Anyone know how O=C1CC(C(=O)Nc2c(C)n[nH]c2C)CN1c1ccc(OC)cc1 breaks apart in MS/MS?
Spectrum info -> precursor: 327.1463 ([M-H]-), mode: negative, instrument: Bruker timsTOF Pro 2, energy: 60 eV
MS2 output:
78.0337 12
82.0294 27
106.0413 4
110.0717 47
123.0561 13
132.0553 21
134.0240 88
136.0528 25
136.0881 23
149.0588 6
164.0810 100
Collision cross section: 187.5
